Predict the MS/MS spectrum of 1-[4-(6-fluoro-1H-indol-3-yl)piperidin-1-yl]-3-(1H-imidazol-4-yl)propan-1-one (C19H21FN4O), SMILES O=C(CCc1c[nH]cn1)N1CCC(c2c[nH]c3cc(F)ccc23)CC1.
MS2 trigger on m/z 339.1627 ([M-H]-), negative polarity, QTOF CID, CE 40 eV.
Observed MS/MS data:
121.040 21 C6H5N2O-
160.057 29 C10H7FN-
188.086 8 C12H11FN-
217.115 98 C13H14FN2-
259.126 100 C15H16FN2O-
339.163 21 C19H20FN4O-
CCS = 188.6
